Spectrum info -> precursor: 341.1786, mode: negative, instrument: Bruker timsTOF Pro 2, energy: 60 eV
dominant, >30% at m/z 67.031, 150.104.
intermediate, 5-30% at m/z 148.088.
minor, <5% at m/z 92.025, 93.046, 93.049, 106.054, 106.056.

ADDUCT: [M-H]-
NEUTRAL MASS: 342.1856
FORMULA: C19H23FN4O
SMILES: O=C(NCC1(c2cccc(F)c2)CC1)N1CCCCC1c1cc[nH]n1
NAME: N-{[1-(3-fluorophenyl)cyclopropyl]methyl}-2-(1H-pyrazol-3-yl)piperidine-1-carboxamide
